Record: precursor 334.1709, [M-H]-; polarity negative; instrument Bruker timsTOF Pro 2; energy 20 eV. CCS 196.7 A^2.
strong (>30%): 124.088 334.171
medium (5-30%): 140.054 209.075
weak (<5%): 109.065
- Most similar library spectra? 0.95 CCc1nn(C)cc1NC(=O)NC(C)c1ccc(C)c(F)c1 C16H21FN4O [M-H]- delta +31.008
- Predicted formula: C16H25N5OS
- Structure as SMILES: CCc1cc(NC(=O)NC(C)c2nc(C(C)(C)C)cs2)n(C)n1
